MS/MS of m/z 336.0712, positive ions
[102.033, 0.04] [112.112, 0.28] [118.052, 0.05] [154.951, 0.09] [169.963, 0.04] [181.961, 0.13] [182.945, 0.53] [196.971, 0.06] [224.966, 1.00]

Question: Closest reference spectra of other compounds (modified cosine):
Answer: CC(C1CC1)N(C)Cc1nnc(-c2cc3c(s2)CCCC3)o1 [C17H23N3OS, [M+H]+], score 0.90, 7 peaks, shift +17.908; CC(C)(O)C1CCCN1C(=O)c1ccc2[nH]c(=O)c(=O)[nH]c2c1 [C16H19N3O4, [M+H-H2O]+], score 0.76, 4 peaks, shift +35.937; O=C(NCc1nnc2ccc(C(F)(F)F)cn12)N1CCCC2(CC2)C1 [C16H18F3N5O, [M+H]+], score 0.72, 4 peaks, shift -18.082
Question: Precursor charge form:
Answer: [M+H]+
Question: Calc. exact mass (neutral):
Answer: 335.0633
Question: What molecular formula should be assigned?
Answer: C15H18BrN3O
Question: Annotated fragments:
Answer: 224.966 C8H6BrN2O+, 196.971 C7H6BrN2+, 154.951 C6H4Br+, 118.052 C7H6N2+, 112.112 C7H14N+
Question: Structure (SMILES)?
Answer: CC(C1CC1)N(C)Cc1nnc(-c2ccccc2Br)o1
Question: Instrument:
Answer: Bruker timsTOF Pro 2
Question: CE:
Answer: 40 eV
Question: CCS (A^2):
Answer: 173.2
